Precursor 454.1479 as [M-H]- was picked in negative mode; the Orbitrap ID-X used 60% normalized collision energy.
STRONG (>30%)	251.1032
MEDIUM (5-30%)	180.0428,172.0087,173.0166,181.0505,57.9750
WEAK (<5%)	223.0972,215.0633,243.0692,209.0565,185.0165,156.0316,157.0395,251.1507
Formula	C21H25N7OS2
Smiles	CCCc1nnc(NC(=O)C(CC)Sc2nnc3c4ccccc4n(CCC)c3n2)s1
